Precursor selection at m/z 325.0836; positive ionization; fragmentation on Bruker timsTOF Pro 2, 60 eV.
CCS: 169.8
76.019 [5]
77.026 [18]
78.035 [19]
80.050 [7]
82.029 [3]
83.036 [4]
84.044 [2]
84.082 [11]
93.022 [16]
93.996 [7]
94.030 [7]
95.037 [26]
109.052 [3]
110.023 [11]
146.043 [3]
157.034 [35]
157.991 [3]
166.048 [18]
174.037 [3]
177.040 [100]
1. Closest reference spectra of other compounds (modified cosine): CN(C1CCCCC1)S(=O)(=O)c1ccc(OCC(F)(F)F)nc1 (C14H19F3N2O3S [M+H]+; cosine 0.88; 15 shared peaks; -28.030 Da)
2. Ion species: [M+H]+
3. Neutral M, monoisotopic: 324.0755
4. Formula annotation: C12H15F3N2O3S
5. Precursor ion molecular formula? C12H16F3N2O3S+
6. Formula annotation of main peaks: 157.991 C5H4NO3S+; 93.996 CH4NO2S+; 84.082 C5H10N+; 77.026 C5H3N+
7. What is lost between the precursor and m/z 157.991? C7H12F3N
8. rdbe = 5
9. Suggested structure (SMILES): CN(C1CCC1)S(=O)(=O)c1ccc(OCC(F)(F)F)nc1
